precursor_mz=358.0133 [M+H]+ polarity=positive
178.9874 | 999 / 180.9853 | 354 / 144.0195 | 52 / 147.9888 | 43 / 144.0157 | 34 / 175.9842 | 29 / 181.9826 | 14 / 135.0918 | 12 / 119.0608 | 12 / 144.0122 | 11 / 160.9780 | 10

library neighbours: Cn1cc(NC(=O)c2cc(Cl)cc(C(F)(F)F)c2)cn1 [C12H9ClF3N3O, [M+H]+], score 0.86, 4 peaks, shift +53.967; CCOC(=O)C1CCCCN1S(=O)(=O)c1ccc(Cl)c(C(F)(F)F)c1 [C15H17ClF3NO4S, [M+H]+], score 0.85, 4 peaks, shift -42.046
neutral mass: 357.0049
candidate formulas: C11H3F4N7OS (+1.2 ppm), C12H11ClF3NO4S (+3.0 ppm), C9H15ClF3NO4S2 (-6.4 ppm); 137 CHNOPSFCl formulas within 10 ppm
formula: C12H11ClF3NO4S
fragments: 178.9874 C7H3ClF3+
smiles: O=C(O)C1CCCN1S(=O)(=O)c1cc(Cl)ccc1C(F)(F)F
instrument: Bruker timsTOF Pro 2
collision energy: 60 eV
ccs: 175.5
